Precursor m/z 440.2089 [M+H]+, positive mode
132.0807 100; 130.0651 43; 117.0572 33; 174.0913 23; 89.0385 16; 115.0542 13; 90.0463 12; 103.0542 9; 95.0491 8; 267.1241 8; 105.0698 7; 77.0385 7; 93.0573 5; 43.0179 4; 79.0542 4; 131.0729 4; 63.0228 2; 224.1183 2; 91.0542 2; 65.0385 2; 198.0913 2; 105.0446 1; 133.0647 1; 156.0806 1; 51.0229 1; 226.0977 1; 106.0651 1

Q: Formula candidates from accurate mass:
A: C22H34Cl2F3N (-0.9 ppm), C17H27FN9O2P (+1.6 ppm), C26H25N5O2 (+1.8 ppm), C11H29F3N9O4P (-3.6 ppm), C12H29ClF3N9O3 (-4.0 ppm); 62 CHNOPSFCl formulas within 5 ppm
Q: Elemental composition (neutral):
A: C26H25N5O2
Q: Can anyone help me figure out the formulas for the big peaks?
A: 174.0913 C11H12NO+; 132.0807 C9H10N+; 130.0651 C9H8N+; 117.0572 C8H7N+; 89.0385 C7H5+
Q: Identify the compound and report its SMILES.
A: CC(=O)N1CCC(NC(=O)c2cc(-c3ccccc3)nc3c2c(C)nn3C)c2ccccc21
Q: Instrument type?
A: Orbitrap ID-X, MSn scans merged into one pseudo-MS2
Q: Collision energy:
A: stepped or merged NCE 20/30/40/60
